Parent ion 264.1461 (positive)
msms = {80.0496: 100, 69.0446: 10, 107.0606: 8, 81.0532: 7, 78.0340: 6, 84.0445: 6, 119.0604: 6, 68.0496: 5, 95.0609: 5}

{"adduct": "[M+H]+", "neutral_mass": "263.1382", "formula": "C12H17N5O2", "precursor_ion": "C12H18N5O2+", "smiles": "COC1CC(c2ncc[nH]2)N(Cc2nc(C)no2)C1", "instrument": "Bruker timsTOF Pro 2", "collision_energy": "60 eV", "ccs": "155.6"}
